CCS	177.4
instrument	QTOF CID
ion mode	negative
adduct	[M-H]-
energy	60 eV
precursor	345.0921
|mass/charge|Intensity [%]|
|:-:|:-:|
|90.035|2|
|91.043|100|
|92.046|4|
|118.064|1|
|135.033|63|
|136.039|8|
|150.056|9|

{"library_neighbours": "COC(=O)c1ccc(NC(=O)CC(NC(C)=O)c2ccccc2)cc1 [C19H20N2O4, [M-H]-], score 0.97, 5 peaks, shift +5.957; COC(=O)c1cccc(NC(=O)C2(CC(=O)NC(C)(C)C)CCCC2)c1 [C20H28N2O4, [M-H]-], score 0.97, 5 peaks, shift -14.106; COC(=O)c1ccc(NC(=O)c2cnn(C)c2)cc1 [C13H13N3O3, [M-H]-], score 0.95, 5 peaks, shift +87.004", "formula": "C17H18N2O4S", "fragments": "135.033 C7H5NO2-; 91.043 C6H5N-", "smiles": "COC(=O)c1ccc(S(=O)(=O)NC2(c3ccccc3)CCC2)cn1"}
